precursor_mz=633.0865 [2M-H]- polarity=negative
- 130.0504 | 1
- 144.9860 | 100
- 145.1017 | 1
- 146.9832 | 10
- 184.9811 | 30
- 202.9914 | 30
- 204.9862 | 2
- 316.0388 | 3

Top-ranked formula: C13H13ClFNO5. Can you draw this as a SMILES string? O=C(O)C1COCCN1C(=O)COc1ccc(F)c(Cl)c1. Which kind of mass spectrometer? Bruker timsTOF Pro 2. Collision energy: 60 eV. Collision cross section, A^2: 234.5.
